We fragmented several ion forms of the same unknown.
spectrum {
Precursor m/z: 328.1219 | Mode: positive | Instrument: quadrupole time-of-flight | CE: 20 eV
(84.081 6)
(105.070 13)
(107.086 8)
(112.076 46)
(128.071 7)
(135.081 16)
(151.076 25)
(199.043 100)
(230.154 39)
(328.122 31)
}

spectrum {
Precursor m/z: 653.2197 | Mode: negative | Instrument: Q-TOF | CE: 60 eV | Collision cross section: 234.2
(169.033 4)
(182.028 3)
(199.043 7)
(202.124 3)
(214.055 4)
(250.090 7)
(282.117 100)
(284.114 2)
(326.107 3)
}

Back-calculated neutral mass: 327.1146 from 328.1219 as [M+H]+, 327.1135 from 653.2197 as [2M-H]-.
1. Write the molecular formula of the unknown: C15H21NO5S
2. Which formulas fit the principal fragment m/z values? from the [2M-H]- precursor, 282.117 C14H20NO3S-; 250.090 C13H16NO2S-; 214.055 C9H12NO3S-; 199.043 C9H11O3S-; 169.033 C8H9O2S-
3. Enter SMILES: COc1cc(C)cc(C)c1S(=O)(=O)N1CC(C)C(C(=O)O)C1
